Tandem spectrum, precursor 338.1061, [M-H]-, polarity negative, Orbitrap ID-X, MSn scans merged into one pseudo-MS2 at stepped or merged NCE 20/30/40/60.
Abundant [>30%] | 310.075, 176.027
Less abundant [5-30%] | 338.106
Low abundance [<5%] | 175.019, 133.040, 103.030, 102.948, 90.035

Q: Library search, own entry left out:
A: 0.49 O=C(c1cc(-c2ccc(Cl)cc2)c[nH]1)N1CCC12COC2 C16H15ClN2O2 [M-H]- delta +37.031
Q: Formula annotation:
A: C19H18ClN3O
Q: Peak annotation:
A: 310.075 C17H13ClN3O-; 176.027 C10H7ClN-
Q: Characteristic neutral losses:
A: C2H4 (ethylene) to 310.075
Q: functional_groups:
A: amide; benzene ring; pyridine; aryl chloride
Q: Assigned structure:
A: CCn1cc(-c2ccc(Cl)cc2)cc1C(=O)NCc1cccnc1
Q: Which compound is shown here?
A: 4-(4-CHLOROPHENYL)-1-ETHYL-N-[(PYRIDIN-3-YL)METHYL]-1H-PYRROLE-2-CARBOXAMIDE
